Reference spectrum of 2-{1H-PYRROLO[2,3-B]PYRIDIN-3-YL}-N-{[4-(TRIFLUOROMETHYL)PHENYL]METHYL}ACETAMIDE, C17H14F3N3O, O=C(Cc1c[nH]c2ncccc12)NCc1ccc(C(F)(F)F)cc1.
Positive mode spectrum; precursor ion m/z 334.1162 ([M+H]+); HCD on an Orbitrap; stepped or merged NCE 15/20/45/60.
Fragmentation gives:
intense (over 30%): 131.060 [C8H7N2+],334.116 [C17H15F3N3O+] | moderate (5 to 30%): 132.068 [C8H8N2+],159.041 [C8H6F3+],159.055 [C9H7N2O+],314.110 [C17H14F2N3O+] | faint (up to 5%): 133.076 [C8H9N2+],156.061 [C8H8F2N+]
